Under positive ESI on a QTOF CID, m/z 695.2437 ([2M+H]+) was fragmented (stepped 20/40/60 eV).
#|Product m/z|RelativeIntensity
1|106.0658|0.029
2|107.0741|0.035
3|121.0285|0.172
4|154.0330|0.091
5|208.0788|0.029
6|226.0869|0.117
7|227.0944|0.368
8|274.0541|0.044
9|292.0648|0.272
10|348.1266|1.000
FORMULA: C18H21NO4S
FRAGMENTS: 348.1266 C18H22NO4S+; 292.0648 C14H14NO4S+; 121.0285 C7H5O2+
RDBE: 9
GROUPS: amide; sulfone; phenol; benzene ring
SMILES: CC(C)(C)S(=O)(=O)Cc1cccc(NC(=O)c2ccccc2O)c1
